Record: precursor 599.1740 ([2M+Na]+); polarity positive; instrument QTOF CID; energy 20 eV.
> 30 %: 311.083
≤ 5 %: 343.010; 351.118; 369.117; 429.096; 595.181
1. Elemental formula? C15H16N2O2S
2. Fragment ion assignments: 311.083 C15H16N2NaO2S+
